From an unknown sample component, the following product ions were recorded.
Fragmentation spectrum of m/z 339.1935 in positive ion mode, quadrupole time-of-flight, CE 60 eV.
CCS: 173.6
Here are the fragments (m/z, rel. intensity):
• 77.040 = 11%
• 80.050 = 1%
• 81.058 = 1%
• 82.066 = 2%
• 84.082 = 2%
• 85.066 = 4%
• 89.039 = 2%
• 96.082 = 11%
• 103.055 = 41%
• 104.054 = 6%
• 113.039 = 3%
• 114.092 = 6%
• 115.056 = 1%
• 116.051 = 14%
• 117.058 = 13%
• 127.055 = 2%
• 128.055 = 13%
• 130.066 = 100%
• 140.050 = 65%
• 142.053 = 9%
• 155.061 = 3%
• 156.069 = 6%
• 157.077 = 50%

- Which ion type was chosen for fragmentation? [M+H]+
- Which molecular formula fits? C18H22N6O
- Substructure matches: alcohol; tertiary amine; benzene ring; piperidine; pyrazole
- Enter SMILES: OC1(Cn2ccnn2)CCCN(Cc2c[nH]nc2-c2ccccc2)C1
